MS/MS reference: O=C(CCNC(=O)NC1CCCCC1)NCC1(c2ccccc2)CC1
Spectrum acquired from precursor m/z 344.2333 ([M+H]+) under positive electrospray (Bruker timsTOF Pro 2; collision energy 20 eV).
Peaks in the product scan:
100.112 ... 3% [C6H14N+]
131.086 ... 4% [C10H11+]
148.113 ... 14% [C10H14N+]
190.123 ... 3% [C12H16NO+]
197.129 ... 2% [C10H17N2O2+]
219.150 ... 100% [C13H19N2O+]
245.129 ... 7% [C14H17N2O2+]
Ion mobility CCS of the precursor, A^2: 194.1
